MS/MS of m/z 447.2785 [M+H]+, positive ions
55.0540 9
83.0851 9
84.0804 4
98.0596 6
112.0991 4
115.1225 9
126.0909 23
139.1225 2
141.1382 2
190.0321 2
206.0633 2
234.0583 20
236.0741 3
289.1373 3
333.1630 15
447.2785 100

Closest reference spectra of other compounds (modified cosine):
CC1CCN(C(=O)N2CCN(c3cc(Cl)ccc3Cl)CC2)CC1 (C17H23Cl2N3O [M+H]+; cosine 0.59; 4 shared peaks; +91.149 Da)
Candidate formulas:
C24H38N4O2S (-0.7 ppm), C16H40ClFN8OS (-1.4 ppm), C23H43Cl2F3 (+4.1 ppm), C21H40Cl2N6 (+4.6 ppm); 45 CHNOPSFCl formulas within 5 ppm
Neutral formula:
C24H38N4O2S
Substructure-indicative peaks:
84.0804 = tetrahydropyridinium (piperidine type)
Canonical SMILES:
CCN1CCN(CCNC(=O)C2CCc3sc(C(=O)N4CCC(C)CC4)cc3C2)CC1
Instrument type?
Orbitrap ID-X
Collision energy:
stepped or merged NCE 20/45/60
